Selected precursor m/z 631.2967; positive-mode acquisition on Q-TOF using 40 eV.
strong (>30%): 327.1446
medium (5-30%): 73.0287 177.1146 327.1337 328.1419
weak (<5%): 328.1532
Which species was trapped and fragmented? [2M+Na]+. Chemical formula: C15H20N4O3. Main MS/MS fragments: 177.1146 C9H13N4+. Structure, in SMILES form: O=C(c1ccoc1CC)N1CCCC(O)(Cn2ccnn2)C1.
